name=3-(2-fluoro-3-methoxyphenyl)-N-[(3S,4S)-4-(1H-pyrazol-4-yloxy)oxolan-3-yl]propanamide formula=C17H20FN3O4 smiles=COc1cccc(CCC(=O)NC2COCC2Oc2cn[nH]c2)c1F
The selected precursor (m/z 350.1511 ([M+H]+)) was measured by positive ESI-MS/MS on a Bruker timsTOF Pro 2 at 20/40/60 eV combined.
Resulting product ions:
"m/z","Rel. Int.","Ion"
"77.0392","2",""
"85.0401","9","C3H5N2O+"
"86.0608","3","C4H8NO+"
"97.0420","3",""
"103.0551","6",""
"107.0614","3",""
"109.0453","8","C7H6F+"
"121.0456","3","C8H6F+"
"123.0578","5",""
"135.0561","5",""
"138.0486","15",""
"139.0563","30","C8H8FO+"
"143.0826","5","C6H11N2O2+"
"152.0822","2","C7H10N3O+"
"153.0719","61","C9H10FO+"
"170.0933","100",""
"181.0671","5","C10H10FO2+"
"250.1242","6","C14H17FNO2+"
"332.1421","3","C17H19FN3O3+"
"350.1515","73","C17H21FN3O4+"
CCS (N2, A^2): 172.8
